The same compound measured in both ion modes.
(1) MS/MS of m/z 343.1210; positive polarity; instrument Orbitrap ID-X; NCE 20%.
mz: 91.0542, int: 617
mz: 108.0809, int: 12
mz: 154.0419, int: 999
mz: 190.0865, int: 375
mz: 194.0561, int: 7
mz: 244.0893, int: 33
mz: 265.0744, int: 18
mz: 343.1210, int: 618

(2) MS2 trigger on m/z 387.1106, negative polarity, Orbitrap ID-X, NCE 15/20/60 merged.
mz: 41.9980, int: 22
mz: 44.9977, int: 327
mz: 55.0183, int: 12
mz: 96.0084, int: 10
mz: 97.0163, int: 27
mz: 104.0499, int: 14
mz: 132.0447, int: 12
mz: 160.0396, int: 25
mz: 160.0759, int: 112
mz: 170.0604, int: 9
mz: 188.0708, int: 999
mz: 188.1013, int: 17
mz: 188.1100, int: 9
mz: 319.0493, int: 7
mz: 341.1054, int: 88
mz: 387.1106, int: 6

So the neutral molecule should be 342.1137 from 343.1210 as [M+H]+; 342.1124 from 387.1106 as [M+HCOO]-.
{"formula": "C19H19ClN2O2", "fragments": "from the [M+HCOO]- precursor, 341.1054 C19H18ClN2O2-, 188.0708 C11H10NO2-", "smiles": "Cc1c(Cl)cccc1N1CC(C(=O)NCc2ccccc2)CC1=O"}
